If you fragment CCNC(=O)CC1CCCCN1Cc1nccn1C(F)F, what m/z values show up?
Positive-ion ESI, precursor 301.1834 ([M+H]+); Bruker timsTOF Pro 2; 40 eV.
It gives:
above 30% of base peak: 96.0813,131.0421,183.1500. 5-30%: 81.0455,84.0816,98.0970,110.0970,112.1126,126.0917,138.0919,214.1158. below 5%: 100.0763,165.1396.
